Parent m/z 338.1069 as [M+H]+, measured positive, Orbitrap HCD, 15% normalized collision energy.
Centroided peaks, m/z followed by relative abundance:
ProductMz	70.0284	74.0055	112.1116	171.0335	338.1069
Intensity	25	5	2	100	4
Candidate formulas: C8H19Cl2F2N7O (0.0 ppm), C17H15N5OS (-0.3 ppm), C18H21Cl2NO (-1.2 ppm), C11H20ClF4N3S (-1.9 ppm); 34 CHNOPSFCl formulas within 5 ppm
Suggest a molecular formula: C17H15N5OS
What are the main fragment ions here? 171.0335 C5H7N4OS+
double_bond_equivalents: 13
Contained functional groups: thioether, benzene ring, indole
Which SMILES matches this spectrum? CC(Sc1nnnn1C)C(=O)n1c2ccccc2c2ccccc21
